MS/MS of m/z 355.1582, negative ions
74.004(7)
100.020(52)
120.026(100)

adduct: [M-H]-
formula: C19H21FN4O2
fragments: 120.026 C7H3FN-; 74.004 C5N-
smiles: CCn1cc(C2OCCCC2CNC(=O)c2ccc(F)c(C#N)c2)cn1
name: 3-cyano-N-{[(2R,3S)-2-(1-ethyl-1H-pyrazol-4-yl)oxan-3-yl]methyl}-4-fluorobenzamide
instrument: Bruker timsTOF Pro 2
collision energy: 40 eV
ccs: 188.6
